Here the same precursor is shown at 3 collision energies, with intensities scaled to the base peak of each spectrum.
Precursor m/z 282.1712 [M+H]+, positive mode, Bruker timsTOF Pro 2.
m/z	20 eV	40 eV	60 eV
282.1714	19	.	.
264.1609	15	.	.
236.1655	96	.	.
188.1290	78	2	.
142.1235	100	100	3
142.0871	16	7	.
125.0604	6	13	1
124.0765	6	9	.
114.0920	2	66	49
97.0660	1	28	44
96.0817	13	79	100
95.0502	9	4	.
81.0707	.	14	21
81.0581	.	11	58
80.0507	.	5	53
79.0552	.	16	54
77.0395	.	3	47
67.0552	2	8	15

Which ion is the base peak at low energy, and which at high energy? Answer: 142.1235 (C8H16NO+) and 96.0817 (C6H10N+), respectively.
Product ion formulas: 264.1609 C15H22NO3+, 236.1655 C14H22NO2+, 188.1290 C9H18NO3+, 142.1235 C8H16NO+, 142.0871 C7H12NO2+, 125.0604 C7H9O2+, 114.0920 C6H12NO+, 97.0660 C6H9O+
Molecular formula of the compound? C15H23NO4
Candidate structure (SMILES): CCOC1CC(NC(=O)C2CC=CC2)(C(=O)O)C1(C)C
Common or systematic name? 1-(cyclopent-3-ene-1-amido)-3-ethoxy-2,2-dimethylcyclobutane-1-carboxylic acid
